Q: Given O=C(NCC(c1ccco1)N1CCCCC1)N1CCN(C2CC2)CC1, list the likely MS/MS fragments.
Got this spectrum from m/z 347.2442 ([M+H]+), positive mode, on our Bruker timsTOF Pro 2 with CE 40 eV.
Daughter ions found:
127.1235	100	C7H15N2+
153.1033	22	C8H13N2O+
98.0973	14	C6H12N+
136.0399	9	C7H6NO2+
86.0972	5	C5H12N+
108.0451	4	C6H6NO+
84.0818	3	C5H10N+
84.0690	3	C4H8N2+
72.0815	3	C4H10N+
125.1080	3	C7H13N2+
Collision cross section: 188.5
